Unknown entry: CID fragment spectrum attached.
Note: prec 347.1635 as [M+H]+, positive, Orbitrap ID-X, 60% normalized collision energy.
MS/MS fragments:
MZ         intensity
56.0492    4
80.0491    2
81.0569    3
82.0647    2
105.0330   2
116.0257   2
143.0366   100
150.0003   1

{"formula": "C18H23ClN4O", "smiles": "Cc1c(Cl)c(CN2CCC(NC(=O)c3ccccc3)CC2)nn1C"}
